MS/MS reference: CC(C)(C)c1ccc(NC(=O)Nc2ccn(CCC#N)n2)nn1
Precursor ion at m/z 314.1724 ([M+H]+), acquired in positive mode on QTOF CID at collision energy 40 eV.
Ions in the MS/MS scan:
strong (>30%): 178.0981 [C9H12N3O+] 152.1187 [C8H14N3+] 110.0352 [C4H4N3O+]
medium (5-30%): 163.0621 [C7H7N4O+] 137.0952 137.0827 [C6H9N4+] 84.0557 [C3H6N3+]
weak (<5%): 163.0750 122.0716 [C6H8N3+] 122.0351 [C5H4N3O+] 96.0556 [C4H6N3+] 82.0402 [C3H4N3+]
CCS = 177.3
